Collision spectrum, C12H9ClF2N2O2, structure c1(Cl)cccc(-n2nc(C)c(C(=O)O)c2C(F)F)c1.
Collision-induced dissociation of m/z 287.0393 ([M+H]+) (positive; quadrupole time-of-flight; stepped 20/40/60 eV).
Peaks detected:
111.0004 11
147.0484 5
188.0749 5
203.0378 6
219.0327 11
223.0439 5
247.0275 5
287.0397 100
CCS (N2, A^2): 159.3
